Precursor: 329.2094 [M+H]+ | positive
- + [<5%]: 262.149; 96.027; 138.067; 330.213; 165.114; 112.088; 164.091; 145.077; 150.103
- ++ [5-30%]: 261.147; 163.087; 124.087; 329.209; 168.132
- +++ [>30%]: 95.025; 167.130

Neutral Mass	328.2012
Formula	C17H24N6O
Smiles	CC(C)c1nnc2n1CCN(C(=O)c1ccnn1C1CCCC1)C2
Name	1-cyclopentyl-5-[3-(propan-2-yl)-5H,6H,7H,8H-[1,2,4]triazolo[4,3-a]pyrazine-7-carbonyl]-1H-pyrazole
Instrument	Bruker timsTOF Pro 2
Collision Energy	40 eV
Ccs	184.2
